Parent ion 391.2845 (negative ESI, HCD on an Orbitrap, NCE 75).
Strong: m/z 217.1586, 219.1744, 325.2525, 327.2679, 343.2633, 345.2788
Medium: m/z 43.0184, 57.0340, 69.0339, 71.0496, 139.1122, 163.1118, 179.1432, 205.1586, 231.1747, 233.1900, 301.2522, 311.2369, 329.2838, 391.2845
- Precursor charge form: [M-H]-
- Which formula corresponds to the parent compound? C24H40O4
- Name: Isodeoxycholic acid
- Output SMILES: CC(CCC(=O)O)C1CCC2C3C(O)CC4CCCCC4(C)C3CC(O)C12C
